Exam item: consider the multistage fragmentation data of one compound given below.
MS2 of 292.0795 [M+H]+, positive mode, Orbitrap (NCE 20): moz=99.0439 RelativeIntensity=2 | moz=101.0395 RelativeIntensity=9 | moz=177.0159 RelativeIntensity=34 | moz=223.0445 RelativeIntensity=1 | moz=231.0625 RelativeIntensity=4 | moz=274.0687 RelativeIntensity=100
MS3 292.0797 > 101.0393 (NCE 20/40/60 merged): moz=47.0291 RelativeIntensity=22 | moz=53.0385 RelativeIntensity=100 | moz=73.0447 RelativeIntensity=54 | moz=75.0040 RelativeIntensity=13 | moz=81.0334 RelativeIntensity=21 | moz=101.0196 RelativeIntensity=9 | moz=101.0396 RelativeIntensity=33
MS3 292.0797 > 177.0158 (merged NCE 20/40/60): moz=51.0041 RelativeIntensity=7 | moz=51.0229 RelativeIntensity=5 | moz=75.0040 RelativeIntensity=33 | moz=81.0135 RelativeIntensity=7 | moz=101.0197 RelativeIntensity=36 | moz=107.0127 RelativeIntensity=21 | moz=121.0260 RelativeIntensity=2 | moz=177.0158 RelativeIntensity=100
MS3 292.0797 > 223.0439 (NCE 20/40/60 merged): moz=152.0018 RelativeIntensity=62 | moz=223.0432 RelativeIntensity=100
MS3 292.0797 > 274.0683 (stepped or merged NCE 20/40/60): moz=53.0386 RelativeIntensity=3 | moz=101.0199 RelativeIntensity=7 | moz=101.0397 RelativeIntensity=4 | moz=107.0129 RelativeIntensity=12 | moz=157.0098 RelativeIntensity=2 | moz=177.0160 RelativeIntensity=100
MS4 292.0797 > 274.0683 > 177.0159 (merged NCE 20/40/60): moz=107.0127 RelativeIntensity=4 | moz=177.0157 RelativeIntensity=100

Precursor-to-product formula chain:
C12H13F3NO4+ -(C5H9NO2)-> C7H4F3O2+
C12H13F3NO4+ -(CH6FO2)-> C11H7F2NO2+
C12H13F3NO4+ -(H2O)-> C12H11F3NO3+ -(C5H7NO)-> C7H4F3O2+
FORMULA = C12H12F3NO4
SMILES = Cc1occ(C(F)(F)F)c1C(=O)NCC1(C(=O)O)CC1
